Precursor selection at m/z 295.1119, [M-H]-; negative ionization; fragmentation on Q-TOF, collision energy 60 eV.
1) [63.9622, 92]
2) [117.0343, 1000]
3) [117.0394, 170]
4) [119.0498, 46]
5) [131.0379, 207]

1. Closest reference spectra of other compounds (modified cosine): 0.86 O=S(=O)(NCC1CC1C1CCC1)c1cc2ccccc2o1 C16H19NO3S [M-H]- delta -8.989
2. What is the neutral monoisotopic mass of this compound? 296.1195
3. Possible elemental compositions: C14H20N2O3S (-1.0 ppm), C14H18ClFN4 (-4.1 ppm), C12H25O4PS (-6.6 ppm), C9H18ClFN6O2 (+9.4 ppm); 33 CHNOPSFCl formulas within 10 ppm
4. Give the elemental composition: C14H20N2O3S
5. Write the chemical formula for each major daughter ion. 119.0498 C8H7O-, 117.0343 C8H5O-, 63.9622 O2S-
6. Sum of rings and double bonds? 6
7. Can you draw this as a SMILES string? CCCCC(CN)NS(=O)(=O)c1cc2ccccc2o1
8. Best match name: N-(1-aminohexan-2-yl)-1-benzofuran-2-sulfonamide
